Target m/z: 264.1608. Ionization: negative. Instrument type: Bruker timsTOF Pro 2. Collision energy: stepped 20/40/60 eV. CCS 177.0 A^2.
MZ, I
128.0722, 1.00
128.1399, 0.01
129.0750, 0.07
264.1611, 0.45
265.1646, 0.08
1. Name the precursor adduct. [M-H]-
2. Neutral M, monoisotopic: 265.1678
3. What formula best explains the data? C15H23NO3
4. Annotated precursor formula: C15H22NO3-
5. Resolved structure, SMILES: C1CC(=CC(=O)N2CCC(C(=O)O)CC2)CCC1C
